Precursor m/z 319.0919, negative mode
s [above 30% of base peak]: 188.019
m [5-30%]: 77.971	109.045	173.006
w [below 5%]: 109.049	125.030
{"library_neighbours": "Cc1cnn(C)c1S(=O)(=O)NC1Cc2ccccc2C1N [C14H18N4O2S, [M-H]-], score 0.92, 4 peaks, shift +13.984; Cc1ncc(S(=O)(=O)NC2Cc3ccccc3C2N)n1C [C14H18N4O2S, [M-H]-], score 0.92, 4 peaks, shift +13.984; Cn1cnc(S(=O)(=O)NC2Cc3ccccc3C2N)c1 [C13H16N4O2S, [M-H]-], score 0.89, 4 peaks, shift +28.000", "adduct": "[M-H]-", "neutral_mass": "320.0995", "candidate_formulas": "C16H17FN2O2S (-0.9 ppm), C14H11F3N6 (-1.7 ppm), C16H14F6 (-2.5 ppm), C19H16N2OS (+2.6 ppm); 67 CHNOPSFCl formulas within 10 ppm", "formula": "C16H17FN2O2S", "fragments": "188.019 C7H7FNO2S-", "smiles": "Cc1cc(S(=O)(=O)NC2CCc3ncccc3C2)ccc1F", "instrument": "Bruker timsTOF Pro 2", "collision_energy": "40 eV", "ccs": "186.1"}
